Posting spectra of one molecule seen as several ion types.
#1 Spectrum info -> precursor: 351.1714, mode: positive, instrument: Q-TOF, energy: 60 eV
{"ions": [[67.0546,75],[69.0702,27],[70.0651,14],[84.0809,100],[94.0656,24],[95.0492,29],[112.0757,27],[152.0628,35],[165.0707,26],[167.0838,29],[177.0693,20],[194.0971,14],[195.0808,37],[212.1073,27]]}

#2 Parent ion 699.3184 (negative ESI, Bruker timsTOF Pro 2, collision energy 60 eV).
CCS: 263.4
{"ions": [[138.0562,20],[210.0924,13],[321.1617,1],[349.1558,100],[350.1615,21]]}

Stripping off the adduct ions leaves 350.1641 from 351.1714 as [M+H]+, 350.1628 from 699.3184 as [2M-H]-.
FORMULA	C21H22N2O3
FRAGMENTS	from the [2M-H]- precursor, 349.1558 C21H21N2O3-, 210.0924 C14H12NO-, 138.0562 C7H8NO2-
SMILES	O=C1CCCCC(C(=O)Nc2cccc(-c3ccc4c(c3)CCO4)c2)N1
